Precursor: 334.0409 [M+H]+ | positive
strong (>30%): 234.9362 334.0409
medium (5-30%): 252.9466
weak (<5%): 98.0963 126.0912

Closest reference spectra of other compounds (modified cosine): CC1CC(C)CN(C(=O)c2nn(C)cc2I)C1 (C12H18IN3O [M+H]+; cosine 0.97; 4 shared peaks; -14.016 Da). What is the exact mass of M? 333.0338. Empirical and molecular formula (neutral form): C11H16IN3O. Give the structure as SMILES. N1(C(=O)c2nn(C)cc2I)CCCC(C)C1. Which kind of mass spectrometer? Orbitrap ID-X. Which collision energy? NCE 20.
